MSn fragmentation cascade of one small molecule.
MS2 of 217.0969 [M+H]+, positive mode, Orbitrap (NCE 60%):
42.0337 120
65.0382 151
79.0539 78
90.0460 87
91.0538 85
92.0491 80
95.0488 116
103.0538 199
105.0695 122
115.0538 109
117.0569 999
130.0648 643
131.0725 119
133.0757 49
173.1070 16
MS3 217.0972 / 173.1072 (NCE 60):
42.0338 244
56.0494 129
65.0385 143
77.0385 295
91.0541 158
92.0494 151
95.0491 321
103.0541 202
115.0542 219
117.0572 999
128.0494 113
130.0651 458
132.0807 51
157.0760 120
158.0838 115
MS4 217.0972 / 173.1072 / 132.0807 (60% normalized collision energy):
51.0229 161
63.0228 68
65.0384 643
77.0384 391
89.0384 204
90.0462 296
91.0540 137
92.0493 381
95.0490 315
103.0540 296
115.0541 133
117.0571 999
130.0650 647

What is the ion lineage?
C12H13N2O2+, minus CO2 gives C11H13N2+, minus C2H3N gives C9H10N+
What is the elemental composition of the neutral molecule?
C12H12N2O2
Candidate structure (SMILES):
Cc1cc(C)n(-c2ccc(C(=O)O)cc2)n1
